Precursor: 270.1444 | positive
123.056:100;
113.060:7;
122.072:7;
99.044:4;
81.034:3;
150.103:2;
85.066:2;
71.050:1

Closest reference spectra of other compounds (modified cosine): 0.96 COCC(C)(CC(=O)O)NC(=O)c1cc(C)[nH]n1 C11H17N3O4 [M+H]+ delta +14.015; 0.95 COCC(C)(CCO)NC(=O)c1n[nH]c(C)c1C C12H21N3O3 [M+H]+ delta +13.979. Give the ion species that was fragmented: [M+H]+. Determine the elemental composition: C12H19N3O4. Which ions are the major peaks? 123.056 C6H7N2O+; 122.072 C6H8N3+; 113.060 C6H9O2+; 99.044 C5H7O2+. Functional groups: carboxylic acid; amide; methoxy; pyrazole. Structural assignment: COCC(C)(CC(=O)O)NC(=O)c1cc(C)n(C)n1. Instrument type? Bruker timsTOF Pro 2. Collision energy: 40 eV. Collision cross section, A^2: 160.6.
